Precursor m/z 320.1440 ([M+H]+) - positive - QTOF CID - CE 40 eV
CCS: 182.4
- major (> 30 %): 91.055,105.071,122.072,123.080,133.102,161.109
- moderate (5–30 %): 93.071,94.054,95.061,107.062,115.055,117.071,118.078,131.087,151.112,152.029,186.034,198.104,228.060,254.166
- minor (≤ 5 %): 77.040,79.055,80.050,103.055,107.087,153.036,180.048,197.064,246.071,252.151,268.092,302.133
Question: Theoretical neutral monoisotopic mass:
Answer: 319.1354
Question: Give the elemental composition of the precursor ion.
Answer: C16H22N3O2S+
Question: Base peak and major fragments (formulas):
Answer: 133.102 C10H13+, 131.087 C10H11+, 122.072 C6H8N3+, 107.062 C6H7N2+, 95.061 C5H7N2+
Question: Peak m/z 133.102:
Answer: C10H13+
Question: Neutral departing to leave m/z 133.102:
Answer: C6H9N3O2S
Question: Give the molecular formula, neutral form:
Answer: C16H21N3O2S
Question: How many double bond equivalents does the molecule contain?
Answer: 8
Question: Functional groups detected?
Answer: sulfonamide; benzene ring; pyrimidine
Question: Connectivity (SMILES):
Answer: Cc1ccnc(CNS(=O)(=O)c2ccc(C(C)(C)C)cc2)n1
